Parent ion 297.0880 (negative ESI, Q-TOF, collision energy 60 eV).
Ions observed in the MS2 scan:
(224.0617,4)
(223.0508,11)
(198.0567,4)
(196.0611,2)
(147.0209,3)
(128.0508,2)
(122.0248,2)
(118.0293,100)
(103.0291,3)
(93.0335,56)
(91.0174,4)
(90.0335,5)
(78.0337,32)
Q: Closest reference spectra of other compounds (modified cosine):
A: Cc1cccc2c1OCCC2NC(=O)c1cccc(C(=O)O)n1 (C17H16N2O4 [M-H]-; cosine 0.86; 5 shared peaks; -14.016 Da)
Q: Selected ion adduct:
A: [M-H]-
Q: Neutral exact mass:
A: 298.0954
Q: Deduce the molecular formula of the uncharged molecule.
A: C16H14N2O4
Q: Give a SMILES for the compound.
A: O=C(NC1CCOc2ccccc21)c1ccc(C(=O)O)nc1
